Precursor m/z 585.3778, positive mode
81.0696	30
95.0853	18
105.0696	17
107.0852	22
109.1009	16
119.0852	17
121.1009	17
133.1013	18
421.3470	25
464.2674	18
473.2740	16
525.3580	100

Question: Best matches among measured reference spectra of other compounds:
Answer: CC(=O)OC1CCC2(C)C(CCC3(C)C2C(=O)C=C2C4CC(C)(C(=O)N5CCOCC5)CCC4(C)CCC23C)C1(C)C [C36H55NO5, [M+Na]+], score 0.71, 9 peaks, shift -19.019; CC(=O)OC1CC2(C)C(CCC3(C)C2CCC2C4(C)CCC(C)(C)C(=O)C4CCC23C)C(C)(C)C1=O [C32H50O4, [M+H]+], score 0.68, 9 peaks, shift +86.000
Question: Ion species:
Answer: [M+H-2H2O]+
Question: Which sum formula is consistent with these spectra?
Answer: C35H56O9
Question: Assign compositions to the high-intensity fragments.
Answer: 525.3580 C33H49O5+, 421.3470 C30H45O+, 107.0852 C8H11+, 95.0853 C7H11+, 81.0696 C6H9+
Question: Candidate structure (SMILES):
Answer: C=C(C)C(O)CCC(C)(O)C1(O)CCC2(C)C1C(OC(C)=O)CC1C3(C)CCC(OC(=O)CC(=O)O)C(C)(C)C3CCC12C
Question: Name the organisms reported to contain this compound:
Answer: Betula pendula
Question: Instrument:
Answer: Orbitrap ID-X, MSn scans merged into one pseudo-MS2
Question: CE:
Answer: NCE 15/20/40/60 merged
